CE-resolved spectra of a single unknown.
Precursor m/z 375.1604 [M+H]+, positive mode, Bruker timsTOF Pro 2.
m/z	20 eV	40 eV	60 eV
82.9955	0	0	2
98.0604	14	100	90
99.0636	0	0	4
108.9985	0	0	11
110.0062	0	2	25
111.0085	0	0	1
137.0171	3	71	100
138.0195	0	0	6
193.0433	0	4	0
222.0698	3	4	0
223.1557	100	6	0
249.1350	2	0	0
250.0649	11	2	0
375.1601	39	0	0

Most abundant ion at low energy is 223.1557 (C11H19N4O+); at high energy it is 137.0171 (C6H5N2S+).
1. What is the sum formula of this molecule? C17H22N6O2S
2. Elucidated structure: C1OCCN(Cc2ncnn2CC(C)C)C1c1nc(-c2cccs2)no1
